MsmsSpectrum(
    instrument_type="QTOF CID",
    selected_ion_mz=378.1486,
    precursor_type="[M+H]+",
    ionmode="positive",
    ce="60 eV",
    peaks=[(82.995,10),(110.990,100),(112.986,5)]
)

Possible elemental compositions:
C10H25ClFN7O3S (+0.3 ppm), C18H23N3O4S (+1.1 ppm), C16H28NO5PS (-3.3 ppm); 99 CHNOPSFCl formulas within 10 ppm
Molecular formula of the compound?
C18H23N3O4S
Key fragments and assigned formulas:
110.990 C5H3OS+; 82.995 C4H3S+
Tentative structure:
COC1(c2nc(C3CCOCC3)no2)CCN(C(=O)c2ccsc2)CC1
